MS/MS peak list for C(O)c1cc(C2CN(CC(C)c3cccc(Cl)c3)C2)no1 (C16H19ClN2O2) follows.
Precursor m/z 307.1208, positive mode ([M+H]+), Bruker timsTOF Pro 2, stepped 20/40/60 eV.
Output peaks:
307.1212 100 "C16H20ClN2O2+" | 167.0829 2 | 155.0821 6 "C7H11N2O2+" | 153.0472 5 "C9H10Cl+" |
126.0555 6 "C6H8NO2+" | 125.0161 79 "C7H6Cl+" | 99.0002 3 | 89.0394 5 "C7H5+"
